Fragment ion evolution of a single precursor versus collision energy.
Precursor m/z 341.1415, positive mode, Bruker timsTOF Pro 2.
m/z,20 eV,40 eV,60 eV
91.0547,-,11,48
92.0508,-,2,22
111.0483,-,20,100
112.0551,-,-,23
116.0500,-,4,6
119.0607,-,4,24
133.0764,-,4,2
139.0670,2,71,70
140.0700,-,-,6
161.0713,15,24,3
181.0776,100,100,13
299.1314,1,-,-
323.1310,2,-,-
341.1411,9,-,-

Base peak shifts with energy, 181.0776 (C9H10FN2O+) first, then 111.0483 (C6H6FN+) at the top of the ramp.
1. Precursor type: [M+H]+
2. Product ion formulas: 181.0776 C9H10FN2O+; 161.0713 C9H9N2O+; 139.0670 C7H8FN2+; 119.0607 C7H7N2+; 111.0483 C6H6FN+; 91.0547 C7H7+
3. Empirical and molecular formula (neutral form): C18H17FN4O2
4. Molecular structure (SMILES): CC(=O)Nc1ccc(F)c(NCc2nnc(Cc3ccccc3)o2)c1
